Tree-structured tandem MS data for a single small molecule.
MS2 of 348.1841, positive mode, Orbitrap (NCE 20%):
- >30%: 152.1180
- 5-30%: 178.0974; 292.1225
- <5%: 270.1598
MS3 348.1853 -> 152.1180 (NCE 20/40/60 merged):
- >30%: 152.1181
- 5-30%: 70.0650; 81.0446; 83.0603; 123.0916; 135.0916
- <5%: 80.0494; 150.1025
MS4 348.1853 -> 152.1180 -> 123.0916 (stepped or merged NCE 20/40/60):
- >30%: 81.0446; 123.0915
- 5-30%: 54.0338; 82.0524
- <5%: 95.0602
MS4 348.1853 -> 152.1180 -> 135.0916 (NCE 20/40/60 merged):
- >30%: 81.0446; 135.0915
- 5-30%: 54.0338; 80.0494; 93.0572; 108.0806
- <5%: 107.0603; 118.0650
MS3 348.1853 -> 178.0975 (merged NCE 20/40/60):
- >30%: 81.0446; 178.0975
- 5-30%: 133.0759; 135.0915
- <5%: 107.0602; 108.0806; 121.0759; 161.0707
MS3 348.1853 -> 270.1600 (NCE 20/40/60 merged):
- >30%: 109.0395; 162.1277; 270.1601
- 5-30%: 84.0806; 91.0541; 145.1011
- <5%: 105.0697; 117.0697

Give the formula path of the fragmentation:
C17H26N5OS+ -(C9H12N2OS)-> C8H14N3+ -(CH3N)-> C7H11N2+
C17H26N5OS+ -(C9H12N2OS)-> C8H14N3+ -(H3N)-> C8H11N2+
C17H26N5OS+ -(C8H14N2S)-> C9H12N3O+
Precursor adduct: [M+H]+
What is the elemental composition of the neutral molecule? C17H25N5OS
Deduced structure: CC(C)(C)n1cncc1C1CCCN(C(=O)NCc2nccs2)C1
